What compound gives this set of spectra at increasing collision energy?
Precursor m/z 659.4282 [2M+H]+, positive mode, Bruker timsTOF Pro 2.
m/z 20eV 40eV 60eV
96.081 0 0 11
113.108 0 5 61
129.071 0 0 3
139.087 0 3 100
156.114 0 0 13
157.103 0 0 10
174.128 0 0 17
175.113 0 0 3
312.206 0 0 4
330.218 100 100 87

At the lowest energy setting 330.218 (C19H28N3O2+) is the base peak; at the highest, 139.087 (C7H11N2O+) is.
For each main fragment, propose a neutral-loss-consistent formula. 330.218 C19H28N3O2+, 174.128 C12H16N+, 156.114 C7H14N3O+, 139.087 C7H11N2O+, 113.108 C6H13N2+, 96.081 C6H10N+. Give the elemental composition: C19H27N3O2. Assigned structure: O1CCc2ccccc2C1(CC)CNC(=O)N1CC2CCC1CN2.
